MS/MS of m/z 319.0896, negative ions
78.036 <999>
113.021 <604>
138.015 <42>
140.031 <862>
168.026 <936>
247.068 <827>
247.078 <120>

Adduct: [M-H]-
Formula: C16H14F2N2O3
Precursor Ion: C16H13F2N2O3-
Fragments: 247.068 C13H9F2N2O-, 168.026 C8H4F2NO-, 140.031 C7H4F2N-
Rdbe: 10
Smiles: O=C(O)CCN(Cc1ccc(F)c(F)c1)C(=O)c1cccnc1
Instrument: Bruker timsTOF Pro 2
Collision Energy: 40 eV
Ccs: 173.5
